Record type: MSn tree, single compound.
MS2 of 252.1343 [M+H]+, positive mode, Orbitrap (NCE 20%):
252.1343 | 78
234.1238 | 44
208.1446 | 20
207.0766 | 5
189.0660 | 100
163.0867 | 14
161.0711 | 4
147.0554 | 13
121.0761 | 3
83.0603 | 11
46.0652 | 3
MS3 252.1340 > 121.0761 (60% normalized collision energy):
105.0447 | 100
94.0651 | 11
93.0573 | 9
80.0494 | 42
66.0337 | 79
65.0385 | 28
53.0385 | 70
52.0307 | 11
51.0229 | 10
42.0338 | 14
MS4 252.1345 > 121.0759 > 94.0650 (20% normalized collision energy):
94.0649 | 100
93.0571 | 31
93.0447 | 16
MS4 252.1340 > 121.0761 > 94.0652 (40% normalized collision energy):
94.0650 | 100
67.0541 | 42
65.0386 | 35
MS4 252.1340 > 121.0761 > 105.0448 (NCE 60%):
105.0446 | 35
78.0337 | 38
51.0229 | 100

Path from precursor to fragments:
C12H18N3O3+ -(C5H9NO3)-> C7H9N2+ -(CHN)-> C6H8N+
C12H18N3O3+ -(C5H9NO3)-> C7H9N2+ -(CHN)-> C6H8N+
C12H18N3O3+ -(C5H9NO3)-> C7H9N2+ -(CH4)-> C6H5N2+
Molecular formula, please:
C12H17N3O3
Molecular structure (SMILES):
CCN1C(=O)CCC(C(=O)O)C1c1ccnn1C
